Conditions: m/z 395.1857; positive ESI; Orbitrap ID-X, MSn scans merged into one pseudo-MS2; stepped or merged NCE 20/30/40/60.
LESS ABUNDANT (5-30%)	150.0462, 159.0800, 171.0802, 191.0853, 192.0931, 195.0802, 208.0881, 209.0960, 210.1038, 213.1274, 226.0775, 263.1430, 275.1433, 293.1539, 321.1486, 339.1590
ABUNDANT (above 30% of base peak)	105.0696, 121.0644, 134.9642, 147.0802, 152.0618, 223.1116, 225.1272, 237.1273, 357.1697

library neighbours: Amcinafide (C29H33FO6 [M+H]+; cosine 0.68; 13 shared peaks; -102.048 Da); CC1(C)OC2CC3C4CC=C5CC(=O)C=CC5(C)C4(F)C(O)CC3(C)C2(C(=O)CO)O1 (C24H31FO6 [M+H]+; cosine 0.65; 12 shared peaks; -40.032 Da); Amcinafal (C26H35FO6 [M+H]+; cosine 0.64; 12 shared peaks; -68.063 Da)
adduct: [M+H]+
candidate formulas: C11H25F3N6O6 (-0.9 ppm), C18H19FN10 (+1.5 ppm), C21H27FO6 (-1.9 ppm), C17H29ClF2N4S (+3.7 ppm), C16H30F4O4S (-4.2 ppm); 51 CHNOPSFCl formulas within 5 ppm
formula: C21H27FO6
fragments: 357.1697 C21H25O5+, 237.1273 C17H17O+, 225.1272 C16H17O+, 223.1116 C16H15O+, 152.0618 C12H8+, 147.0802 C10H11O+, 121.0644 C8H9O+, 105.0696 C8H9+
class: Steroids and steroid derivatives / Hydroxysteroids
smiles: CC12C=CC(=O)C=C1CCC1C3CC(O)C(O)(C(=O)CO)C3(C)CC(O)C12F
name: triamcinolone
